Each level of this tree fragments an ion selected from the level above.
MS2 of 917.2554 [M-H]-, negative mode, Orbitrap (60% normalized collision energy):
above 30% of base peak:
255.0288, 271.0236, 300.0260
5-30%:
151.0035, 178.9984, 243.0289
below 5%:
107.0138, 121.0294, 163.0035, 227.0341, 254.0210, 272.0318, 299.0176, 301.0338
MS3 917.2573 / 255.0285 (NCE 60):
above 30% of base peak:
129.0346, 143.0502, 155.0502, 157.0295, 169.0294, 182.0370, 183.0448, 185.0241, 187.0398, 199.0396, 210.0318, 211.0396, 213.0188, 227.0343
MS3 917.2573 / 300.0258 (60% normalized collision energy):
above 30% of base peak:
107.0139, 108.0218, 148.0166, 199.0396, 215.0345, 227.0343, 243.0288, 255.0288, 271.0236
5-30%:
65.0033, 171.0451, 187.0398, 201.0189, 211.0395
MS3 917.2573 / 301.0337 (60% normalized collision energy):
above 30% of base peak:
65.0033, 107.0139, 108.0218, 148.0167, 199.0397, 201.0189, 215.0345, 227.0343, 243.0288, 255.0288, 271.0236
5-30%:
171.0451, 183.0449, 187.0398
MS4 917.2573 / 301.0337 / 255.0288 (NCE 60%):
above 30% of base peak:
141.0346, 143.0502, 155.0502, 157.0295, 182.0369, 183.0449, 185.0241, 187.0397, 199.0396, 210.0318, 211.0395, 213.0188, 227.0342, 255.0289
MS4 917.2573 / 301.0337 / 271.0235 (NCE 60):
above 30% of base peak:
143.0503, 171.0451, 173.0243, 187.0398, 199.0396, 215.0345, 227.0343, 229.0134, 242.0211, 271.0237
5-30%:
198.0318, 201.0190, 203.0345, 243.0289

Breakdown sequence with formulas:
C39H49O25-, minus C25H42O20 gives C14H7O5-
C39H49O25-, minus C24H41O18 gives C15H8O7-
C39H49O25-, minus C24H40O18 gives C15H9O7-, minus CH2O2 gives C14H7O5-
C39H49O25-, minus C24H40O18 gives C15H9O7-, minus CH2O gives C14H7O6-
- What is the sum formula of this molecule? C39H50O25
- Class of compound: Flavonoids / Flavonoid glycosides
- Which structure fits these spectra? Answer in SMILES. CC1OC(OCC2OC(Oc3c(-c4ccc(O)c(O)c4)oc4cc(O)cc(O)c4c3=O)C(OC3OC(C)C(O)C(OC4OC(CO)C(O)C(O)C4O)C3O)C(O)C2O)C(O)C(O)C1O
